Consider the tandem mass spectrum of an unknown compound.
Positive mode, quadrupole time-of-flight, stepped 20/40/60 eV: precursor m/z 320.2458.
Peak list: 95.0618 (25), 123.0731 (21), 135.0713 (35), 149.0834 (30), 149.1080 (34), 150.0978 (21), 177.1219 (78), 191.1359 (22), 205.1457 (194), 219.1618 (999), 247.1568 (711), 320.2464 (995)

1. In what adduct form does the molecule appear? [M+H]+
2. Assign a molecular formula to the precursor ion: C17H30N5O+
3. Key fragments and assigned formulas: 247.1568 C13H19N4O+, 219.1618 C12H19N4+, 205.1457 C11H17N4+
4. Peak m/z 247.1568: C13H19N4O+
5. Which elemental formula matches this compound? C17H29N5O
6. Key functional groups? amide; piperidine; pyrimidine
7. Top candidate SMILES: CCN(CC)C(=O)CN(C)c1cc(N2CCCC(C)C2)ncn1
